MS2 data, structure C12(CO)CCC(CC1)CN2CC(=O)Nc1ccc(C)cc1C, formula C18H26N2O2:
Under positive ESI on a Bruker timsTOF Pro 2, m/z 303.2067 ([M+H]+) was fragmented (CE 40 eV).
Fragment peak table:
> 30 % | 79.054; 105.070; 134.097; 136.112; 154.123
5–30 % | 107.086; 122.097; 123.081
CCS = 174.6
